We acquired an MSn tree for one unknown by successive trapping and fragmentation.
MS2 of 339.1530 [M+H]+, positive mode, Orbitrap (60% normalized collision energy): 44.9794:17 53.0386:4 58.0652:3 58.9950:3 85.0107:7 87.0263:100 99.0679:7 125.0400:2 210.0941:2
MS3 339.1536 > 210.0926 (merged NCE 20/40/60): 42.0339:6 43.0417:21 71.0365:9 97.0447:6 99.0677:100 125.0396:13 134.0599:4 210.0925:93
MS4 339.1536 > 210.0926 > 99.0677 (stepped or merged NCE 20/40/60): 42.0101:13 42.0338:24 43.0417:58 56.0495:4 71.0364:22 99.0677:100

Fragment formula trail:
C17H24FN2O2S+ -(C6H11NS)-> C11H13FNO2+ -(C6H4FO)-> C5H9NO+
Formula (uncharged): C17H23FN2O2S. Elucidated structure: O=C(COc1ccccc1F)N1CCCN(C2CCSC2)CC1.
